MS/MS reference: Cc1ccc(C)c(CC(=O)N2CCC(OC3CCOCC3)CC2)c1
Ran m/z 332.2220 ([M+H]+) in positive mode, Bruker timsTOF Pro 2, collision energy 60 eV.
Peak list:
Abundant: 119.086 [C9H11+] | Less abundant: 84.081 [C5H10N+] 91.054 [C7H7+] 103.054 [C8H7+] 104.062 [C8H8+] 117.070 [C9H9+] | Low abundance: 77.039 [C6H5+] 79.054 [C6H7+] 93.070 [C7H9+] 115.054 [C9H7+]
Collision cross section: 188.5
